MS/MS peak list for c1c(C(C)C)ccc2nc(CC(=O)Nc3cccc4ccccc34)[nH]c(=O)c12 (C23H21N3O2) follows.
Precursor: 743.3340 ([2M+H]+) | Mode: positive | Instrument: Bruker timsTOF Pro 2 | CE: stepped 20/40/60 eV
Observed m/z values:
<peaks>
{201.1024, 19} "C12H13N2O+"
{229.0981, 15} "C13H13N2O2+"
{372.1724, 100} "C23H22N3O2+"
</peaks>
